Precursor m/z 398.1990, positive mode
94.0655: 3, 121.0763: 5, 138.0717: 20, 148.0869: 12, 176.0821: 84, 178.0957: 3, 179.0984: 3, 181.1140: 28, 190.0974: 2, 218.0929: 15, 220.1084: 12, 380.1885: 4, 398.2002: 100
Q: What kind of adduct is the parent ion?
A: [M+H]+
Q: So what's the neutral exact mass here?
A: 397.1914
Q: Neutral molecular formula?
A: C21H24FN5O2
Q: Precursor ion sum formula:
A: C21H25FN5O2+
Q: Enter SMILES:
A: Cc1nc2cc(O)nn2c(C)c1CCC(=O)N1CCN(c2ccccc2F)CC1
Q: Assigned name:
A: 1-[4-(2-fluorophenyl)piperazin-1-yl]-3-{2-hydroxy-5,7-dimethylpyrazolo[1,5-a]pyrimidin-6-yl}propan-1-one
Q: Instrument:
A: Bruker timsTOF Pro 2
Q: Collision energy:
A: 20/40/60 eV combined
Q: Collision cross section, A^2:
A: 198.7
